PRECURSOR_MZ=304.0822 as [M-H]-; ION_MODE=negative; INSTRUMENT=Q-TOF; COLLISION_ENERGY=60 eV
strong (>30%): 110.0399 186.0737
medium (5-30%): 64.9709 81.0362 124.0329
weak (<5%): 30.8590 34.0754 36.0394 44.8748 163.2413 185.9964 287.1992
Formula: C13H17F2NO3S
Rdbe: 5
Groups: alcohol; sulfonamide; benzene ring; aryl fluoride
Smiles: O=S(=O)(Cc1c(F)cccc1F)NCC1(CCO)CC1
Name: 1-(2,6-difluorophenyl)-N-{[1-(2-hydroxyethyl)cyclopropyl]methyl}methanesulfonamide
